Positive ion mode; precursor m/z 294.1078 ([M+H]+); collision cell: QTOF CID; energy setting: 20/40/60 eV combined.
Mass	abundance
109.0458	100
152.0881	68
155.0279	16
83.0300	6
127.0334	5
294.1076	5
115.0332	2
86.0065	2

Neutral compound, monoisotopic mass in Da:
293.0998
Assign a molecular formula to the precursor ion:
C14H17FN3OS+
Peak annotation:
155.0279 C6H7N2OS+; 152.0881 C9H11FN+; 109.0458 C7H6F+
Q: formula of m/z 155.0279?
C6H7N2OS+
m/z 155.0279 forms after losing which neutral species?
C8H10FN
Do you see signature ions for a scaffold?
109.0458 = fluorobenzyl
So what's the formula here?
C14H16FN3OS
RDBE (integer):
8
Annotated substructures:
amide, tertiary amine, benzene ring, thiazole, aryl fluoride
Molecular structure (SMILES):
O=C(CN(C)Cc1cccc(F)c1)N(C)c1nccs1
